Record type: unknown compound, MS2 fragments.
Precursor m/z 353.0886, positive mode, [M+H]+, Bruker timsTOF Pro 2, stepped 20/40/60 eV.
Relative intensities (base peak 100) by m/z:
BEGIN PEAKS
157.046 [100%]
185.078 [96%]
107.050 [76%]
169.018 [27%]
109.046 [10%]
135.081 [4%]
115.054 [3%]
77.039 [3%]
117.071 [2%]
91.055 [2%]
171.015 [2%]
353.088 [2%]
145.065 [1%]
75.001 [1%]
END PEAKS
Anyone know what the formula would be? C15H14F2N4O2S
Functional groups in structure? aniline nitrogen, benzene ring
Putative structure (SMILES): CCC(Nc1nnc(-c2ccon2)s1)c1ccc(OC(F)F)cc1
